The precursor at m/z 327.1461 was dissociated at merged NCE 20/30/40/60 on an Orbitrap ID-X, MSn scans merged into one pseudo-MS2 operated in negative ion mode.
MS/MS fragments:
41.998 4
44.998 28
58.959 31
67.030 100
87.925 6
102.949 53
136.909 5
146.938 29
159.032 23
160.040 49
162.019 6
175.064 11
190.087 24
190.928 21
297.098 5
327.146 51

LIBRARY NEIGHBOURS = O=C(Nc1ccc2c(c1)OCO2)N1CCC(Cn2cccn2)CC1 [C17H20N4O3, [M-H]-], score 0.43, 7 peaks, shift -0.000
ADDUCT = [M-H]-
FORMULA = C17H20N4O3
FRAGMENTS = 297.098 C15H13N4O3-; 190.087 C11H12NO2-; 175.064 C10H9NO2-; 67.030 C3H3N2-; 41.998 CNO-
DIAGNOSTIC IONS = 41.998 = cyanate
SMILES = COc1ccc(OC)c2c1cc(C(=O)NCCn1ccnc1)n2C
